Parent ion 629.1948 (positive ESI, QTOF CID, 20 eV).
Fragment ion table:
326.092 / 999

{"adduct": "[2M+Na]+", "formula": "C15H14FN3O3", "fragments": "326.092 C15H14FN3NaO3+"}
